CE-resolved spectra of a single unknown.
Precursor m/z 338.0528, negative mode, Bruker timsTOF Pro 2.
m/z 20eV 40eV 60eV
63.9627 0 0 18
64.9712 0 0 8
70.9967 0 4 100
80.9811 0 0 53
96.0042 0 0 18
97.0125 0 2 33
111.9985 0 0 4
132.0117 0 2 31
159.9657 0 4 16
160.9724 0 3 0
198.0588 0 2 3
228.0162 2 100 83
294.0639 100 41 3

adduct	[M-H]-
formula	C15H17NO4S2
smiles	Cc1cc(S(=O)(=O)N2CC3C4C=CC(C4)C3C2)sc1C(=O)O
